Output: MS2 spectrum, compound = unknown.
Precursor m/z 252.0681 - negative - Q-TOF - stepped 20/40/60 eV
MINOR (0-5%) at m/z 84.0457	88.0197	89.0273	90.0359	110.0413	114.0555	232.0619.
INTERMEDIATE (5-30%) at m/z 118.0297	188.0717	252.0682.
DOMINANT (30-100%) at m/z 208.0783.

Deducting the [M-H]- adduct from the precursor gives 252.0681 + 1.0073 = 253.0754 Da.
Of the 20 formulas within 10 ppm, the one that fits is C12H12FNO4 (+1.3 ppm, RDBE 7).
Breaking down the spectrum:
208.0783 C11H11FNO2-, loss of carbon dioxide (CO2)
188.0717 C11H10NO2-, loss of CHFO2
118.0297 C7H4NO-, loss of C5H7FO3
114.0555 C5H8NO2-, loss of C7H3FO2
110.0413 C6H5FN-, loss of C6H6O4
Answer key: 4-fluoro-3-[(2S)-oxolane-2-amido]benzoic acid (C12H12FNO4); SMILES O=C(O)c1ccc(F)c(NC(=O)C2CCCO2)c1
